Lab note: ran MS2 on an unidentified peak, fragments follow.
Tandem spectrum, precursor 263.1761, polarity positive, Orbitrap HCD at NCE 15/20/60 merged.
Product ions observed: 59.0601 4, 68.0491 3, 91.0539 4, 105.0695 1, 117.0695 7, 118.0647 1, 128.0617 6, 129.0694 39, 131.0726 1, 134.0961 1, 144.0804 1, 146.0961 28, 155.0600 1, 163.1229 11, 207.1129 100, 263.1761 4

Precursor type [M+H]+; M(neutral) = 263.1761 - 1.0073 = 262.1688 Da.
Note: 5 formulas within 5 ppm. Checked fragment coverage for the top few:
C8H22N8S 0.0 ppm, 51%
C12H23FN2O3 -1.7 ppm, 51%
C15H22N2O2 +2.7 ppm, 100%
C13H27O3P -3.7 ppm, 0%
Assigning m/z 129.0694 as C10H9+ works for C15H22N2O2; the same peak has no subformula in C8H22N8S.
Note: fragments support C15H22N2O2 best. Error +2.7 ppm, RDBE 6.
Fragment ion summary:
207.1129 C11H15N2O2+, loss of butene (C4H8)
163.1229 C10H15N2+, loss of C5H8O2 (Boc group as isobutene + CO2)
146.0961 C10H12N+, loss of C5H11NO2
129.0694 C10H9+, loss of C5H14N2O2
117.0695 C9H9+, loss of C6H14N2O2
Pieces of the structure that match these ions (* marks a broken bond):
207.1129 *OC(=O)NC1CNCC1c1ccccc1
163.1229 *NC1CNCC1c1ccccc1
146.0961 *C1CNCC1c1ccccc1
Match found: C15H22N2O2 / CC(C)(C)OC(=O)NC1CNCC1c1ccccc1
